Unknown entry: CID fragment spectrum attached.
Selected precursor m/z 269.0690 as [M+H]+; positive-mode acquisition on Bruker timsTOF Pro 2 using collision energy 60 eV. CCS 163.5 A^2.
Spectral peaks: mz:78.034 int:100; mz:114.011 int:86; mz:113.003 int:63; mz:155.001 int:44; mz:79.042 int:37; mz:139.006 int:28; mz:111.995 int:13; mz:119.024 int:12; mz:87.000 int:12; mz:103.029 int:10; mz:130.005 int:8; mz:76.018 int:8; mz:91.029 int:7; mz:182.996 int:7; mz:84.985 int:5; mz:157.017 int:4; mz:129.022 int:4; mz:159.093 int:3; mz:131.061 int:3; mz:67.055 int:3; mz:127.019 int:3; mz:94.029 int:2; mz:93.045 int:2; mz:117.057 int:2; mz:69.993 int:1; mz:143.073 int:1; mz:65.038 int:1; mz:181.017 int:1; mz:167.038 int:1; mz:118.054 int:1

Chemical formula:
C12H13ClN2O3
What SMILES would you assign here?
O=C(NC1CCCC1C(=O)O)c1ccncc1Cl
